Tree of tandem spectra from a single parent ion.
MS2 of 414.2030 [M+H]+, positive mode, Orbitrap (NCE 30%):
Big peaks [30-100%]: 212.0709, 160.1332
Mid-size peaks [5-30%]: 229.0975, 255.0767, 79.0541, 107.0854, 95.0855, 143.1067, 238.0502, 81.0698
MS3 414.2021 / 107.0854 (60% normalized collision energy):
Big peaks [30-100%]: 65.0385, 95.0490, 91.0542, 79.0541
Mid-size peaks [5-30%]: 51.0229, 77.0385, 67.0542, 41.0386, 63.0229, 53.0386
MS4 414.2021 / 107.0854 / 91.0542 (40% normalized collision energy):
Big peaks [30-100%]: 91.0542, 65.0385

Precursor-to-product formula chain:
C22H28N3O5+, minus C14H17N3O5 gives C8H11+, minus CH4 gives C7H7+
1. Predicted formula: C22H27N3O5
2. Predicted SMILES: NC(=O)c1ccccc1Oc1ccc(NC(=O)NC(CCO)C2CCOCC2)cc1
